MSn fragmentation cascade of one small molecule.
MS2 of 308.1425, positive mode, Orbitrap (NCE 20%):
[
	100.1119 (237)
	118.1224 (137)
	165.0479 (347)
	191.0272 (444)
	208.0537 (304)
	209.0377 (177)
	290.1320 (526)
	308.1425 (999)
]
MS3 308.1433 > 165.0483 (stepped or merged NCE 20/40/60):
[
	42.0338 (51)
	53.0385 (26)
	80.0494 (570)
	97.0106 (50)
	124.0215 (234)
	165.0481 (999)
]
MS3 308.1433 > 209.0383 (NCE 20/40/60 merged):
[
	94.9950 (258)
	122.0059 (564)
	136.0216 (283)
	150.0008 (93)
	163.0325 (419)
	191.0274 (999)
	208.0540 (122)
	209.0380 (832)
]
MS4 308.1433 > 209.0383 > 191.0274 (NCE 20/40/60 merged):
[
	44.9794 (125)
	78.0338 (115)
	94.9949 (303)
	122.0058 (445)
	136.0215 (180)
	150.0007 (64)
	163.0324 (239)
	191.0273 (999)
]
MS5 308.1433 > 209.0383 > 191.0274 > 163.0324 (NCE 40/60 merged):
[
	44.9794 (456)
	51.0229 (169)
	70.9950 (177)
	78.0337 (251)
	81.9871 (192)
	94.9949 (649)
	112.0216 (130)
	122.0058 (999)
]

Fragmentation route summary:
C15H22N3O2S+ -(C7H13NO2)-> C8H9N2S+
Ion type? [M+H]+
Give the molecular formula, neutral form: C15H21N3O2S
Resolved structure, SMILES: Cc1nc(-c2c[nH]c(C(=O)NC(C)(C)C(C)(C)O)c2)cs1
